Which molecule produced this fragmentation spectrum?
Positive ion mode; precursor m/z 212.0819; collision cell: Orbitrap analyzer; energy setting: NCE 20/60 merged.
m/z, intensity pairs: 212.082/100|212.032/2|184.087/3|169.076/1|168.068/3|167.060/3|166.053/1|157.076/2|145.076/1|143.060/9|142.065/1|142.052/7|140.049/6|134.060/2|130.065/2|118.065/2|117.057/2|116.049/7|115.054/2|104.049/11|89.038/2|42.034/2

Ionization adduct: [M+H]+. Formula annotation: C12H9N3O. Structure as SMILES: Cc1[nH]c(=O)c(C#N)cc1-c1ccncc1. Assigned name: milrinone.
